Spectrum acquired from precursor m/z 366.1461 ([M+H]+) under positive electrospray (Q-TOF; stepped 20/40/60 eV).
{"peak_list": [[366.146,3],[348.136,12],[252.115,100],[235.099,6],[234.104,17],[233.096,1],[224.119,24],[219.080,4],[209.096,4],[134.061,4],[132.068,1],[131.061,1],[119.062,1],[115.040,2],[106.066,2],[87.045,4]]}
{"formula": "C20H19N3O4", "fragments": "252.115 C15H14N3O+, 234.104 C15H12N3+, 224.119 C14H14N3+", "groups": "carboxylic acid; amide; benzene ring", "smiles": "Cc1ccc(-c2nc3ccccc3nc2O)c(NC(=O)CCCC(=O)O)c1"}
